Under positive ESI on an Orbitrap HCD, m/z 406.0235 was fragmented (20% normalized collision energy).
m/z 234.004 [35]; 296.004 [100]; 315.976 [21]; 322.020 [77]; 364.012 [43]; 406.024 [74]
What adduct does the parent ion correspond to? [M+H]+. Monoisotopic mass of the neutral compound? 405.0163. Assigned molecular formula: C18H15NO4S3. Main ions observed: 364.012 C16H14NO3S3+; 322.020 C14H12NO4S2+; 296.004 C12H10NO4S2+; 234.004 C11H8NOS2+. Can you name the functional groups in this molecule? lactam, sulfone, methoxy, benzene ring, thiophene. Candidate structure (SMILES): COc1ccc(S(=O)(=O)c2csc3c2NC(=O)CC3c2ccsc2)cc1.
